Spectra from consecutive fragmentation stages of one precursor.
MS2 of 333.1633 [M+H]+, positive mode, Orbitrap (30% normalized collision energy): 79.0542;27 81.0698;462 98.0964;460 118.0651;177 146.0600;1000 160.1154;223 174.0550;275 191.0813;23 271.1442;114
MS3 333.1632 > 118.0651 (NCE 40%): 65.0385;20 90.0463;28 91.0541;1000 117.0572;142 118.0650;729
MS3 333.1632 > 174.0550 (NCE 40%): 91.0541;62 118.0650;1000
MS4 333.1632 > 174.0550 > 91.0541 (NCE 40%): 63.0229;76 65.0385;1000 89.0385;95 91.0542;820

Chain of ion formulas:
C18H25N2O2S+ -(C10H17NO2S)-> C8H8N+
C18H25N2O2S+ -(C8H17NS)-> C10H8NO2+ -(C3HNO2)-> C7H7+
formula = C18H24N2O2S
smiles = O=C1Cc2ccccc2N1CC(=O)N1CCCCC(SCC)C1
